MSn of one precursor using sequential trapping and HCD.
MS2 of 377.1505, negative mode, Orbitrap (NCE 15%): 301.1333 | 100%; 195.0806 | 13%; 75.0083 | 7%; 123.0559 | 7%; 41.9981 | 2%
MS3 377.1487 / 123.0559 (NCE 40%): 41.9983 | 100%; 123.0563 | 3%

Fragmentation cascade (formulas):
C22H21N2O4-, minus C16H14O3 gives C6H7N2O-
ADDUCT: [M-H]-
FORMULA: C22H22N2O4
NAME: Ambrisentan
SMILES: COC(c1ccccc1)(c1ccccc1)C(Oc1nc(C)cc(C)n1)C(=O)O
